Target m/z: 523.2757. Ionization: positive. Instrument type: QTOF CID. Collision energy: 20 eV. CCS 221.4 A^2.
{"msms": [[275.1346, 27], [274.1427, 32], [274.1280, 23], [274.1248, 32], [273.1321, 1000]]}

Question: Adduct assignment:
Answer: [2M+Na]+
Question: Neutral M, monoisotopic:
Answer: 250.1430
Question: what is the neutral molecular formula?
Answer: C12H18N4O2
Question: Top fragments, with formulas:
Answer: 273.1321 C12H18N4NaO2+
Question: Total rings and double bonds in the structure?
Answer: 6
